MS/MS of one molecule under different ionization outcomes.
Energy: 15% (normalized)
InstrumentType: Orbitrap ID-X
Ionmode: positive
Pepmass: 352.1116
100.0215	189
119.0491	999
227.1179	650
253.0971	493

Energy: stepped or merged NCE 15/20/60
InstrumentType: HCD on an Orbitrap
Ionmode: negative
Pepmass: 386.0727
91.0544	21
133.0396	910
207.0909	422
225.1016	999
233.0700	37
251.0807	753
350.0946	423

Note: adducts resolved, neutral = 351.1043 from 352.1116 as [M+H]+; 351.1033 from 386.0727 as [M+Cl]-.
Q: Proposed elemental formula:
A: C19H17N3O2S
Q: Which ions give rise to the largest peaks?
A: from the [M+Cl]- precursor, 350.0946 C19H16N3O2S-, 251.0807 C15H11N2O2-, 233.0700 C15H9N2O-, 225.1016 C14H13N2O-, 133.0396 C7H5N2O-
Q: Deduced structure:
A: Cc1ccccc1C(=O)Nc1ccccc1NC(=O)Nc1cccs1
